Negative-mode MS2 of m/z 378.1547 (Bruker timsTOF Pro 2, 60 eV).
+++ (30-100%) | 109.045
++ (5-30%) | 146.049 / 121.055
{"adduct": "[M-H]-", "neutral_mass": "379.1609", "candidate_formulas": "C21H19F2N5 (+3.0 ppm), C12H25ClF3N5O3 (+5.7 ppm), C14H26ClF4N3O2 (-7.9 ppm); 78 CHNOPSFCl formulas within 10 ppm", "formula": "C21H19F2N5", "groups": "benzene ring; pyrazole; pyrimidine; aryl fluoride", "smiles": "Cc1nc(NC(Cc2cccc(F)c2)c2cccc(F)c2)c2cnn(C)c2n1"}
